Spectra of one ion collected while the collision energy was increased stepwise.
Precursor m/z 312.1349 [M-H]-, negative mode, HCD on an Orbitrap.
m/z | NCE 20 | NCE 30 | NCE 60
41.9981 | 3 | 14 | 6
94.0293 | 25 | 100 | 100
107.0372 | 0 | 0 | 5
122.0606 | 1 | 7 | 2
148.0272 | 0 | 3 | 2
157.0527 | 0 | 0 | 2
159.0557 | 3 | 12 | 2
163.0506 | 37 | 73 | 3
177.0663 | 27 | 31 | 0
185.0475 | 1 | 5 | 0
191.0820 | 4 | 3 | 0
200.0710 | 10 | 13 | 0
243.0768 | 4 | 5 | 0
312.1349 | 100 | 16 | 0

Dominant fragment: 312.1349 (C17H18N3O3-) at low energy, 94.0293 (C5H4NO-) at high energy.
Can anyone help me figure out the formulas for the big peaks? 200.0710 C12H10NO2-, 177.0663 C9H9N2O2-, 163.0506 C8H7N2O2-, 159.0557 C9H7N2O-, 94.0293 C5H4NO-, 41.9981 CNO-. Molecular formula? C17H19N3O3. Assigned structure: COc1cccc(N2CCN(C(=O)c3cccc(=O)[nH]3)CC2)c1. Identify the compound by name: 6-[4-(3-methoxyphenyl)piperazine-1-carbonyl]-1,2-dihydropyridin-2-one.
